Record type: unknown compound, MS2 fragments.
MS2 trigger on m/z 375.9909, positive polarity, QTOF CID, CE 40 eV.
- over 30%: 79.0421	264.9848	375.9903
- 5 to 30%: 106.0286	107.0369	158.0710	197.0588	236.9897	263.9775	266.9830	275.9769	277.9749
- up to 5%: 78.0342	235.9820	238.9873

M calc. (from [M+H]+): 375.9909 - 1.0073 = 374.9836 Da
Elemental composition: C13H9BrF3N3O2, +1.6 ppm, RDBE 9.
Which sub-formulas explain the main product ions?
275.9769 C11H7BrN3O+, loss of C2H3F3O
107.0369 C6H5NO+, loss of C7H5BrF3N2O
106.0286 C6H4NO+, loss of C7H6BrF3N2O
79.0421 C5H5N+, loss of C8H5BrF3N2O2
78.0342 C5H4N+, loss of C8H6BrF3N2O2
Give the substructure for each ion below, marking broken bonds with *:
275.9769 *c1ncc(Br)cc1NC(=O)c1ccncc1
107.0369 *C(=O)c1ccncc1
106.0286 *C(=O)c1ccncc1
79.0421 *c1ccncc1
Result: N-[5-bromo-2-(2,2,2-trifluoroethoxy)pyridin-3-yl]pyridine-4-carboxamide | C13H9BrF3N3O2 | O=C(Nc1cc(Br)cnc1OCC(F)(F)F)c1ccncc1
